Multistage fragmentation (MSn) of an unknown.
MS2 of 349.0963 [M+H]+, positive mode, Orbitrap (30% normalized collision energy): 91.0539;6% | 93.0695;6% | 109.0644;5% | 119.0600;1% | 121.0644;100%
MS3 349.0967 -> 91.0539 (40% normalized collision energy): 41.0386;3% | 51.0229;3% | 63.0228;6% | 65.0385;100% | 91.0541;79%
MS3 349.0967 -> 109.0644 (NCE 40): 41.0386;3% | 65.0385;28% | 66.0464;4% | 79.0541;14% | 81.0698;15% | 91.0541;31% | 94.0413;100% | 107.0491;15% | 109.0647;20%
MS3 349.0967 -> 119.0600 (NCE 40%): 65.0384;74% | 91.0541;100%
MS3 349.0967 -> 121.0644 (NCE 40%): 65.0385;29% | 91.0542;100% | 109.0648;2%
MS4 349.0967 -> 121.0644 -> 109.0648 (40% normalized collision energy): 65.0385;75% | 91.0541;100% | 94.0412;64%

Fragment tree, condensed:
C15H17N4O4S+ -(C8H10N4O4S)-> C7H7+
C15H17N4O4S+ -(C8H8N4O3S)-> C7H9O+
C15H17N4O4S+ -(C7H8N4O3S)-> C8H9O+ -(C)-> C7H9O+
FORMULA: C15H16N4O4S
SMILES: n1cn(Cc2ccccc2OC)c(=O)c2c(S(C)(=O)=O)nn(C)c12
